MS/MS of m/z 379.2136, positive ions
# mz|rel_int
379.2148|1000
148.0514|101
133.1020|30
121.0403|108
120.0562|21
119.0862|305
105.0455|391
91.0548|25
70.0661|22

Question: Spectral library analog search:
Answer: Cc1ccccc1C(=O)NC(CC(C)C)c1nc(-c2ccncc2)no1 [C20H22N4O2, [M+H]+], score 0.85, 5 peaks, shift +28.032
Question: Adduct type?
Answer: [M+H]+
Question: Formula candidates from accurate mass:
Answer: C22H26N4O2 (+2.0 ppm), C13H29F3N4O5 (-7.1 ppm), C20H36Cl2O2 (-7.7 ppm), C16H31ClN4O4 (+7.8 ppm); 52 CHNOPSFCl formulas within 10 ppm
Question: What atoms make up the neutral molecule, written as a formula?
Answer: C22H26N4O2
Question: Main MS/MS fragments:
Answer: 121.0403 C6H5N2O+, 119.0862 C9H11+, 105.0455 C6H5N2+
Question: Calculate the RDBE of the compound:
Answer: 12
Question: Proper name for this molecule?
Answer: 3-(2,4-dimethylphenyl)-N-{2-methyl-1-[3-(pyridin-4-yl)-1,2,4-oxadiazol-5-yl]propyl}propanamide
Question: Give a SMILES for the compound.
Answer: Cc1ccc(CCC(=O)NC(c2nc(-c3ccncc3)no2)C(C)C)c(C)c1
Question: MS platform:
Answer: Bruker timsTOF Pro 2
Question: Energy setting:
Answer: stepped 20/40/60 eV
Question: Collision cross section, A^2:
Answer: 199.2
